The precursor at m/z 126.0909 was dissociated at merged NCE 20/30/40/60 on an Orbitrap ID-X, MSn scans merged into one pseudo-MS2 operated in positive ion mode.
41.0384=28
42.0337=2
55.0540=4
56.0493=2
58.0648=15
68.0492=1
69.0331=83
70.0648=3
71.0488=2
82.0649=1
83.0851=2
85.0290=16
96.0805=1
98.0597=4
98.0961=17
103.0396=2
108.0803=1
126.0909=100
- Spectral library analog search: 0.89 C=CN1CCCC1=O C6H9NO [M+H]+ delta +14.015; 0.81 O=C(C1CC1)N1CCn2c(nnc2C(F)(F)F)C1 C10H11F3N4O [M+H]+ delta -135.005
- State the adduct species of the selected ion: [M+H-H2O]+
- Identify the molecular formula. C7H13NO2
- Diagnostic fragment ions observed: 70.0648 = pyrrolinium (proline/pyrrolidine immonium)
- Identified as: 2-ethylpyrrolidine-3-carboxylic acid
- Best-matching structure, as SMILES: CCC1NCCC1C(=O)O
